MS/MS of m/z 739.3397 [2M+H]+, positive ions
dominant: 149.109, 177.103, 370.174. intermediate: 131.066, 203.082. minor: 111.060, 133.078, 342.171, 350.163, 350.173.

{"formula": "C18H22F3N3O2", "fragments": "370.174 C18H23F3N3O2+, 131.066 C7H9F2+, 111.060 C7H8F+", "groups": "amide; lactam; aniline nitrogen; benzene ring; trifluoromethyl", "smiles": "C1CCCC1C(NC(=O)c1ccc2c(c1)NC(=O)C(C)N2C)C(F)(F)F", "instrument": "Bruker timsTOF Pro 2", "collision_energy": "60 eV", "ccs": "268.6"}
